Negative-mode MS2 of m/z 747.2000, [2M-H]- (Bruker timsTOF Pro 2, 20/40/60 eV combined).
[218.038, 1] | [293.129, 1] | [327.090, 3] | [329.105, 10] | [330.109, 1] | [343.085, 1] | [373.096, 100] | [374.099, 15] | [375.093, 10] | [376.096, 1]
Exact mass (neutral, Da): 374.1033
Q: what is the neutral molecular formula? C19H19ClN2O4
Interpreted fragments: 373.096 C19H18ClN2O4-; 329.105 C18H18ClN2O2-
Rings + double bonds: 11
Substructures: carboxylic acid; amide; benzene ring; pyridine; pyrrolidine; aryl chloride
Annotation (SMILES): CC1(C(=O)O)CCN(C(=O)c2ccc(=O)n(Cc3ccccc3Cl)c2)C1
Give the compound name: 1-{1-[(2-chlorophenyl)methyl]-6-oxo-1,6-dihydropyridine-3-carbonyl}-3-methylpyrrolidine-3-carboxylic acid
